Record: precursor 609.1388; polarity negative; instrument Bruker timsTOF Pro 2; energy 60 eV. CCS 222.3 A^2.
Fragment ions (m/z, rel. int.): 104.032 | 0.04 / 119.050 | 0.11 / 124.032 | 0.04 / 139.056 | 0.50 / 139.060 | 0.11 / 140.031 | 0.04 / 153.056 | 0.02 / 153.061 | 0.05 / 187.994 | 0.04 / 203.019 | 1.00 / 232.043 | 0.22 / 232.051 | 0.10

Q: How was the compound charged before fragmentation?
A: [2M-H]-
Q: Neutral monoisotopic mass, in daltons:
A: 305.0733
Q: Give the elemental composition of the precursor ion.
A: C24H31F2N2O10S2-
Q: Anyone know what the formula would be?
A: C12H16FNO5S
Q: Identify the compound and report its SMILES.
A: S(=O)(=O)(c1ccc(OC)c(F)c1C)N(C)C(C)C(=O)O
Q: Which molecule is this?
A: 2-(N-methyl-3-fluoro-4-methoxy-2-methylbenzenesulfonamido)propanoic acid
